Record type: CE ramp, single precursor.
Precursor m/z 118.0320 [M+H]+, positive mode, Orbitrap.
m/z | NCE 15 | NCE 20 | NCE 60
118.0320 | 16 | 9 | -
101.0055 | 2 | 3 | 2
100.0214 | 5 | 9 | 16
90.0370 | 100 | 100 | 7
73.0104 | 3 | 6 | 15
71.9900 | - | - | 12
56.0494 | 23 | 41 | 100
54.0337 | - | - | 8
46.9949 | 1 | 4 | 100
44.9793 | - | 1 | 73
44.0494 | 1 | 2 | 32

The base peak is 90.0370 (C3H8NS+) when the collision energy is low and 46.9949 (CH3S+) when it is high.
- Formula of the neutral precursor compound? C4H7NOS
- Classification: Amino acids, peptides, and analogues
- Which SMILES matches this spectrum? NC1CCSC1=O
- Which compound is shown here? Homocysteine thiolactone
- The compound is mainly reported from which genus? Homo
